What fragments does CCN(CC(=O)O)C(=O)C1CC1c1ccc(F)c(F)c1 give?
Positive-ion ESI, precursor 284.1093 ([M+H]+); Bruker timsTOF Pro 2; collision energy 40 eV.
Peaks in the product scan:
strong (>30%): 127.0357 [C7H5F2+] 133.0459 153.0519 [C9H7F2+] 163.0357 [C10H5F2+]
medium (5-30%): 104.0719 [C4H10NO2+] 151.0361 [C9H5F2+] 181.0468 [C10H7F2O+] 191.0421
weak (<5%): 143.0291 [C10H4F+]
Collision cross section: 164.6
